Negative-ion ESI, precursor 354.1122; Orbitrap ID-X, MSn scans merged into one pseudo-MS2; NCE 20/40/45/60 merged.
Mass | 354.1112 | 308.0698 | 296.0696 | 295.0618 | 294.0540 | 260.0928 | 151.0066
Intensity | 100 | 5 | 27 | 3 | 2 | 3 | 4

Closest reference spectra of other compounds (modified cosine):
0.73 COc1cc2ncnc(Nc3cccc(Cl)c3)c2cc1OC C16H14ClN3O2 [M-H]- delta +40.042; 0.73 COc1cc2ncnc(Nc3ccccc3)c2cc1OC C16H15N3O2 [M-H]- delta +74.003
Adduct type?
[M-H]-
Which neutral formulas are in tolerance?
C17H18N5O2P (-0.9 ppm), C18H18ClN5O (-1.4 ppm), C16H22NO6P (+2.8 ppm); 38 CHNOPSFCl formulas within 5 ppm
Formula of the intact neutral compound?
C18H18ClN5O
Elemental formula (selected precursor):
C18H17ClN5O-
Give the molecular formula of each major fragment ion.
308.0698 C16H11ClN5-; 296.0696 C15H11ClN5-
What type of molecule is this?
Aniline and substituted anilines
Deduced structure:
OCCCNc1cc(-c2ccnc(Nc3cccc(Cl)c3)n2)ccn1
